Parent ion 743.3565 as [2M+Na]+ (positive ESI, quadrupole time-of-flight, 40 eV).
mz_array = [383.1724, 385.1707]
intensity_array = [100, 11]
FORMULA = C15H28N4O4S
